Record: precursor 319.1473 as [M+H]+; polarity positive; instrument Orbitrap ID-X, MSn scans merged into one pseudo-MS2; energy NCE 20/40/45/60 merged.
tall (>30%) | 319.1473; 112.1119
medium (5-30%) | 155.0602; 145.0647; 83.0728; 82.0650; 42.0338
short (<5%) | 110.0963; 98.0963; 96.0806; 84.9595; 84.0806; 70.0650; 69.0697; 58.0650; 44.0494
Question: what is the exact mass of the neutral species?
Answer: 318.1402
Question: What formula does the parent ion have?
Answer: C17H23N2O2S+
Question: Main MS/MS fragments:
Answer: 112.1119 C7H14N+; 83.0728 C5H9N+; 82.0650 C5H8N+; 58.0650 C3H8N+; 42.0338 C2H4N+
Question: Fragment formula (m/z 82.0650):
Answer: C5H8N+
Question: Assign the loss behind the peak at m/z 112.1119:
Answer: C10H9NO2S
Question: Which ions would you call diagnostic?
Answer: 84.0806 = tetrahydropyridinium (piperidine type)
Question: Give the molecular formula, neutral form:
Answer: C17H22N2O2S
Question: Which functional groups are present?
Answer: tertiary amine; sulfonamide; benzene ring; piperidine
Question: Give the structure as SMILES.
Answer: CN1CCC(CNS(=O)(=O)c2cccc3ccccc23)CC1
